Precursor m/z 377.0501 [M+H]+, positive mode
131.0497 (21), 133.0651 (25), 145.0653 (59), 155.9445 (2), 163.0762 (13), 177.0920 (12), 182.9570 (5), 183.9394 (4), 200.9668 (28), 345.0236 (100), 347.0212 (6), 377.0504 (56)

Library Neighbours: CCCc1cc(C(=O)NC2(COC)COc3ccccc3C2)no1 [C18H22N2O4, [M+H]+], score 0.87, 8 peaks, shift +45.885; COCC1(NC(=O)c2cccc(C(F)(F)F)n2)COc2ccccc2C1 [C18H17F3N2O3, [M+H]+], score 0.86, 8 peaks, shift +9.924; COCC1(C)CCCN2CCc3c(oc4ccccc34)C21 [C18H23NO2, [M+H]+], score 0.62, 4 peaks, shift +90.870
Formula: C17H17BrN2O3
Groups: amide, methoxy, benzene ring, pyridine, aryl bromide
Smiles: C(=O)(NC1(COC)COc2ccccc2C1)c1ncccc1Br
Instrument: Bruker timsTOF Pro 2
Collision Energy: 20 eV
Ccs: 173.9
